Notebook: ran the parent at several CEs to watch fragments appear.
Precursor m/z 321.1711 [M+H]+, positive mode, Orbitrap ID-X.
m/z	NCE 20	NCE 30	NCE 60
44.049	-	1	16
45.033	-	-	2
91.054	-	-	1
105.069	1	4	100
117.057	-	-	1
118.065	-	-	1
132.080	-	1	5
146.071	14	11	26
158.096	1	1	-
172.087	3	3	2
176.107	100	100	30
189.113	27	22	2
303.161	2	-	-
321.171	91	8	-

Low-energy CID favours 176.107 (C11H14NO+), whereas high-energy CID favours 105.069 (C8H9+).
Fragment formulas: 189.113 C10H13N4+; 176.107 C11H14NO+; 146.071 C8H8N3+; 105.069 C8H9+; 44.049 C2H6N+. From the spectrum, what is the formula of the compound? C19H20N4O. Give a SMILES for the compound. Cc1cccc(CC(=O)NCCn2ccc(-c3ccccn3)n2)c1.
